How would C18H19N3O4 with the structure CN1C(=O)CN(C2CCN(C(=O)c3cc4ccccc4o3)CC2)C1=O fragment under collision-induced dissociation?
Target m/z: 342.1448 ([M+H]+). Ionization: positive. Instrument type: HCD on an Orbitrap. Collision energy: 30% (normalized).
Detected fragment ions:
110.0600 5
115.0501 4
145.0283 100
174.0550 5
224.1031 12
228.1020 34
342.1446 15
